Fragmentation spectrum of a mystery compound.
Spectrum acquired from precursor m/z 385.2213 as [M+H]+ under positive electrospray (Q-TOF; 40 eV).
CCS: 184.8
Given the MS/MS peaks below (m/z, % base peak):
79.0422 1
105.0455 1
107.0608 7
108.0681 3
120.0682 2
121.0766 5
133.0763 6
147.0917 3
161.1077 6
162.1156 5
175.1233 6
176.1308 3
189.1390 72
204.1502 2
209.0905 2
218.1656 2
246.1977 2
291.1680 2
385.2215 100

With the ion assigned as [M+H]+, the free molecule has mass 385.2213 - 1.0073 = 384.2140.
Accurate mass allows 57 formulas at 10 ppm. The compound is C19H27F3N4O (+0.9 ppm, 7 rings plus double bonds).
Main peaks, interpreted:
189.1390 C12H17N2+, loss of C7H11F3N2O
175.1233 C11H15N2+, loss of C8H13F3N2O
161.1077 C10H13N2+, loss of C9H15F3N2O
133.0763 C8H9N2+, loss of C11H19F3N2O
107.0608 C6H7N2+, loss of C13H21F3N2O
The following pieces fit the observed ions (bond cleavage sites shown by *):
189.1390 *CCC1CCN(c2ccncc2)CC1
175.1233 *CC1CCN(c2ccncc2)CC1
161.1077 *C1CCN(c2ccncc2)CC1
Solution: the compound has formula C19H27F3N4O and SMILES C1(CCN(C)C2CCN(CC(F)(F)F)C2=O)CCN(c2ccncc2)CC1.
